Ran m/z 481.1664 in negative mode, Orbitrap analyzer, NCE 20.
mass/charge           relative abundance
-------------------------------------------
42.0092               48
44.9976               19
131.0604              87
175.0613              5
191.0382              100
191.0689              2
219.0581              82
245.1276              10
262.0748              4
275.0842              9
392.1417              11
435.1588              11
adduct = [M+HCOO]-
neutral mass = 436.1681
formula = C22H24N6O2S
fragments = 435.1588 C22H23N6O2S-; 219.0581 C9H9N5S-
neutral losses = CH2O2 (formic acid from the adduct) to 435.1588
class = Azoles / Tetrazoles
smiles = COc1ccc2c(CCNC(=O)C(C)Sc3nnnn3-c3cccc(C)c3)c[nH]c2c1
